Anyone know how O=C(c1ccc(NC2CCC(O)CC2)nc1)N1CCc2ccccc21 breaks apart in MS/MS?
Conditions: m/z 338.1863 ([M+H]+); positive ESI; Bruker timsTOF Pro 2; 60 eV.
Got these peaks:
add_peak(78.0342, 363)(C5H4N+) add_peak(79.0544, 433)(C6H7+) add_peak(81.0701, 439)(C6H9+) add_peak(93.0454, 417)(C5H5N2+) add_peak(94.0529, 303)(C5H6N2+) add_peak(106.0293, 360)(C6H4NO+) add_peak(121.0405, 999)(C6H5N2O+) add_peak(123.0560, 669)(C6H7N2O+)
Ion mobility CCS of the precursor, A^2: 192.5
